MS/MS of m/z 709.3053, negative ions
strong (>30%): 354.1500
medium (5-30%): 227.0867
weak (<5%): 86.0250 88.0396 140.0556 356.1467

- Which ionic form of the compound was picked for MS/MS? [2M-H]-
- Determine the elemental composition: C16H25N3O4S
- What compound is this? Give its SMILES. CN(CC(=O)O)CC1CN(C(=O)c2cnc(C(C)(C)C)s2)CCO1
- Instrument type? Bruker timsTOF Pro 2
- CE: stepped 20/40/60 eV
- Collision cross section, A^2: 256.1
